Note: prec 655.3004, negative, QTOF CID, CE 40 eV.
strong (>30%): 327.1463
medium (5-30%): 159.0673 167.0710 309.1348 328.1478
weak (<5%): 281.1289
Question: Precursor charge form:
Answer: [2M-H]-
Question: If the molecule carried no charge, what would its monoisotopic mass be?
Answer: 328.1535
Question: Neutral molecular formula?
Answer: C17H20N4O3
Question: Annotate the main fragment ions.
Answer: 327.1463 C17H19N4O3-; 167.0710 C9H11O3-; 159.0673 C8H7N4-
Question: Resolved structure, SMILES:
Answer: O=C(CC1(C(=O)O)CCCCC1)Nc1cccc(-n2ccnn2)c1
